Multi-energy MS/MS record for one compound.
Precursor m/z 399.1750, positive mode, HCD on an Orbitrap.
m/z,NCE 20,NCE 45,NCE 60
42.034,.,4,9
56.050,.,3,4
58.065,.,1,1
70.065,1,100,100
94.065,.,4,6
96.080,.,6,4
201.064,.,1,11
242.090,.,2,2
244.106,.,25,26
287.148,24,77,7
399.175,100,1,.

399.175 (C17H22F3N6O2+) rules the low-energy spectrum, and 70.065 (C4H8N+) rules the high-energy one.
1. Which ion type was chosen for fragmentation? [M+H]+
2. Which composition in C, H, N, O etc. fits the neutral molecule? C17H21F3N6O2
3. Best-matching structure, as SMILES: O=C(CN1CCC(c2nc(C(F)(F)F)n3c2CNCC3)CC1)Nc1ccon1
